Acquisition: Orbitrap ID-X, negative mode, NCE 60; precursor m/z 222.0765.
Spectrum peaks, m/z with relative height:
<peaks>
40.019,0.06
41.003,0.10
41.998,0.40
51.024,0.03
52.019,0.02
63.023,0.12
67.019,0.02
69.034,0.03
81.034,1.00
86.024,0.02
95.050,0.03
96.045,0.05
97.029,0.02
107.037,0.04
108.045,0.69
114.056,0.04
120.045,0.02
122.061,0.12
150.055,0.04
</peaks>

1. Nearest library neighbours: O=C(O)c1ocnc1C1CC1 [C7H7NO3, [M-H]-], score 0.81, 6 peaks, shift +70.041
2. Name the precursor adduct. [M-H]-
3. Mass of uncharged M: 223.0845
4. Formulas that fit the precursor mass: C6H14ClN5O2 (+0.8 ppm), C12H14FNS (+3.0 ppm), C11H13NO4 (-3.1 ppm); 4 CHNOPSFCl formulas within 5 ppm
5. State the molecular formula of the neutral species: C11H13NO4
6. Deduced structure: Cc1occc1C(=O)NC1(C(=O)O)CCC1
